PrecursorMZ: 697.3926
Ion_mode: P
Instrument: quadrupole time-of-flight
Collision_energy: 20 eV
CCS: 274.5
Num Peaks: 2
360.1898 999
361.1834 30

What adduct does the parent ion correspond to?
[2M+Na]+
Determine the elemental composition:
C17H27N3O4
